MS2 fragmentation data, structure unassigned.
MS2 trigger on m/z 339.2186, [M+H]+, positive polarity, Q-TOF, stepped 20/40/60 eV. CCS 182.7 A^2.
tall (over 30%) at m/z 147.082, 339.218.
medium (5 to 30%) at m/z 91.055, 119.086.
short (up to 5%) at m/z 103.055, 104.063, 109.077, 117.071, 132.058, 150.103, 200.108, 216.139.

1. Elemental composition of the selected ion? C20H27N4O+
2. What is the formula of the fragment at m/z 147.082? C10H11O+
3. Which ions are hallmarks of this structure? 91.055 = benzyl/tropylium
4. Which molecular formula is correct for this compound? C20H26N4O
5. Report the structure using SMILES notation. Cc1cnc(C)c(N2CCN(C(=O)c3ccc(C(C)C)cc3)CC2)n1
